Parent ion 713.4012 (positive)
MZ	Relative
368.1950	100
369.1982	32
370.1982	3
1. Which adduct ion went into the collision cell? [2M+Na]+
2. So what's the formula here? C19H27N3O3
3. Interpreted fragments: 368.1950 C19H27N3NaO3+
4. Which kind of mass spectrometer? Bruker timsTOF Pro 2
5. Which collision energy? 20/40/60 eV combined
6. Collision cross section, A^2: 278.2
